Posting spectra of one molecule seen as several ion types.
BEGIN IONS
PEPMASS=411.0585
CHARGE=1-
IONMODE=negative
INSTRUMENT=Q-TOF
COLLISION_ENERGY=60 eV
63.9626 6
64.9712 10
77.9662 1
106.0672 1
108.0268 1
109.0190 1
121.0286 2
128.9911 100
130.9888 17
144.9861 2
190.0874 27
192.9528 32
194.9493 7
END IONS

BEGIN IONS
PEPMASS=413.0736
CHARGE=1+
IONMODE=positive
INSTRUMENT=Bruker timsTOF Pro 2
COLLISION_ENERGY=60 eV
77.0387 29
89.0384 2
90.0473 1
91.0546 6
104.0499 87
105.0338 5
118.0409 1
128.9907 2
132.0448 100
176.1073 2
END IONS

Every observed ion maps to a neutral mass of 412.0658 from 411.0585 as [M-H]-; 412.0663 from 413.0736 as [M+H]+.
Question: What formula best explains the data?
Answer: C18H18ClFN2O4S
Question: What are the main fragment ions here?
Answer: from the [M+H]+ precursor, 132.0448 C8H6NO+; 105.0338 C7H5O+; 104.0499 C7H6N+; 91.0546 C7H7+; 77.0387 C6H5+
Question: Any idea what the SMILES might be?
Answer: O=C(c1ccc(CNS(=O)(=O)c2ccc(F)c(Cl)c2)cc1)N1CCOCC1
